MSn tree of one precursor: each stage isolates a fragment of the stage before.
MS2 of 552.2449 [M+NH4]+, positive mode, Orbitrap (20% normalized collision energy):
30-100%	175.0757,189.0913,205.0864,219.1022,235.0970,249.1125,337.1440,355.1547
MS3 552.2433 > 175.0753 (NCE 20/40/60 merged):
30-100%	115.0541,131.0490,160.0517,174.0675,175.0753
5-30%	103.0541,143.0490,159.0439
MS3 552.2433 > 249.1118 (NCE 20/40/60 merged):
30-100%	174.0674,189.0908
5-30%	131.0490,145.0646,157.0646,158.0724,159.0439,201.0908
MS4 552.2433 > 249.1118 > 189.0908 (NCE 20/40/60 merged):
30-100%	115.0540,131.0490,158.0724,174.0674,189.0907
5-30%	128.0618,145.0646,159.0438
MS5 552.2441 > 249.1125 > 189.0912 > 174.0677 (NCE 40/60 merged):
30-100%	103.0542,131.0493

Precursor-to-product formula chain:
C27H38NO11+ -(C16H27NO9)-> C11H11O2+
C27H38NO11+ -(C13H21NO7)-> C14H17O4+ -(C2H4O2)-> C12H13O2+ -(CH3)-> C11H10O2+
- Provide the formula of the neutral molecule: C27H34O11
- What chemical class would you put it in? Lignan glycosides
- Candidate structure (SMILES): COc1cc(C2OCC3C(c4ccc(OC5OC(CO)C(O)C(O)C5O)c(OC)c4)OCC23)ccc1OC
- Annotated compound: Phillyrin
- Producer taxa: Forsythia suspensa, Phillyrea latifolia, Forsythia koreana, Bupleurum wenchuanense and 7 more
